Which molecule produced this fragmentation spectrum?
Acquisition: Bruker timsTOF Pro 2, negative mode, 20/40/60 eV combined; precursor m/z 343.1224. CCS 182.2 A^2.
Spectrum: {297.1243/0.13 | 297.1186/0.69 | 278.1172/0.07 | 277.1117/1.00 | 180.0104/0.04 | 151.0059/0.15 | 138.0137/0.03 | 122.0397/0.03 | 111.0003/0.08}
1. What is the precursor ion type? [M+HCOO]-
2. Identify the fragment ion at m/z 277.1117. C15H18ClN2O-
3. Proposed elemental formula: C15H20ClFN2O
4. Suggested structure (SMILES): CC1CCC(NC(=O)CNc2ccc(Cl)cc2F)CC1
